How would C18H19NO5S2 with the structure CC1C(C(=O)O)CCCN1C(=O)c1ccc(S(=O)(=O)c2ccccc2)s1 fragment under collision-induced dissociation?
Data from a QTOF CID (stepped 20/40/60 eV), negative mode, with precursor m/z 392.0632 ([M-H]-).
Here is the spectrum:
STRONG (> 30 %): 222.989 [C10H7O2S2-]
MEDIUM (5–30 %): 141.001 [C6H5O2S-]; 348.073 [C17H18NO3S2-]; 392.062 [C18H18NO5S2-]
WEAK (≤ 5 %): 125.005 [C6H5OS-]
Collision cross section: 193.6
